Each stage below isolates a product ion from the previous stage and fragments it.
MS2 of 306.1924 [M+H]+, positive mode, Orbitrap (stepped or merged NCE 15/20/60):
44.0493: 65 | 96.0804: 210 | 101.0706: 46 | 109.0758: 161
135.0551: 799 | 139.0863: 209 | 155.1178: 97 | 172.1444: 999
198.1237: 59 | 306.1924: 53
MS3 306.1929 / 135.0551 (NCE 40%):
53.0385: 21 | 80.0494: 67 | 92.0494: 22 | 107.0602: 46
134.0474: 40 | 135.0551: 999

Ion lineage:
C15H24N5O2+, minus C8H17N3O gives C7H7N2O+
Q: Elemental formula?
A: C15H23N5O2
Q: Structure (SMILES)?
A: CNC(=O)CN1CCC(NC(=O)Nc2ccnc(C)c2)CC1
